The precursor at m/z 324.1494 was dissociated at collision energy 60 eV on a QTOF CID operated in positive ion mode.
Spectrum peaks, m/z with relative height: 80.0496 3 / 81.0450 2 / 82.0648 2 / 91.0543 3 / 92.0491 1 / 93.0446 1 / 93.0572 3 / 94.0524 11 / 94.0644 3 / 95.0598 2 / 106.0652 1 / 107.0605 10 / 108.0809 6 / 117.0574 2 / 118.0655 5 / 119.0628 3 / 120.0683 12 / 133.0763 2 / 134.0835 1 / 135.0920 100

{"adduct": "[M+H]+", "neutral_mass": "323.1416", "precursor_ion": "C14H22N5O2S+", "fragments": "135.0920 C8H11N2+, 120.0683 C7H8N2+, 94.0524 C5H6N2+", "formula": "C14H21N5O2S", "rdbe": "7", "groups": "sulfonamide, imidazole", "smiles": "Cc1nc(S(=O)(=O)N(C)Cc2cn3c(n2)CCCC3)cn1C"}
